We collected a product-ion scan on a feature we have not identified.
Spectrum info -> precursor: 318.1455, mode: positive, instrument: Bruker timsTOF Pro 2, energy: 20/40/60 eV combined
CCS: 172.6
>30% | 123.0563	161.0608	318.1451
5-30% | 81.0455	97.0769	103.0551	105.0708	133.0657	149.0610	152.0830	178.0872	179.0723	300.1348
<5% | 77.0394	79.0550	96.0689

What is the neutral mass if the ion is [M+H]+? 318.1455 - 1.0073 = 317.1382 Da.
41 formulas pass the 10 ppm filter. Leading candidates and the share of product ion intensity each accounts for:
C9H19N9O2S -0.1 ppm, 100%
C16H19N3O4 +2.1 ppm, 100%
C14H21F2N3OS +2.8 ppm, 97%
C10H20N7O3P +5.4 ppm, 100%
C9H16FN9O3 +7.0 ppm, 100%
Equal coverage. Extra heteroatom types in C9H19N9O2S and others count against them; C16H19N3O4 stands (+2.1 ppm, RDBE 9).
Major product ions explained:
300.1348 C16H18N3O3+, loss of water (H2O)
179.0723 C10H11O3+, loss of C6H9N3O
178.0872 C10H12NO2+, loss of C6H8N2O2
161.0608 C10H9O2+, loss of C6H11N3O2
149.0610 C9H9O2+, loss of C7H11N3O2
123.0563 C6H7N2O+, loss of C10H13NO3
105.0708 C8H9+, loss of C8H11N3O4
97.0769 C5H9N2+, loss of C11H11NO4
81.0455 C4H5N2+, loss of C12H15NO4
Each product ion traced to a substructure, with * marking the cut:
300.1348 *C(=O)c1ccc(CCNC(=O)c2cc(C)nn2C)c(OC)c1
179.0723 *CCc1ccc(C(=O)O)cc1OC
161.0608 *CCc1ccc(C(*)=O)cc1OC
123.0563 *C(=O)c1cc(C)nn1C
This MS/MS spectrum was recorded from c1(CCNC(=O)c2cc(C)nn2C)ccc(C(=O)O)cc1OC, which has the formula C16H19N3O4.
